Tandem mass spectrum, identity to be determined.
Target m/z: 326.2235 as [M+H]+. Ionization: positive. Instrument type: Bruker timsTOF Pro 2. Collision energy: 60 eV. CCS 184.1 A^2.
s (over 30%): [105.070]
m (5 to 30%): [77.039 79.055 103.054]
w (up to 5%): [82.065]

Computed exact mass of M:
325.2154
Give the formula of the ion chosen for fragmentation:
C20H28N3O+
Fragment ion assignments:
105.070 C8H9+, 103.054 C8H7+, 79.055 C6H7+, 77.039 C6H5+
Can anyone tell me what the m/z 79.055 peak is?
C6H7+
Q: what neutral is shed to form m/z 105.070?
C12H19N3O
Hallmark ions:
77.039 = phenyl
Which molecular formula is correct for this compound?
C20H27N3O
Compute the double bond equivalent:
9
Substructures:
amide, tertiary amine, nitrile, benzene ring, piperidine
Deduced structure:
Cc1cccc(CN2CCC(NC(=O)C3(C#N)CCCC3)CC2)c1
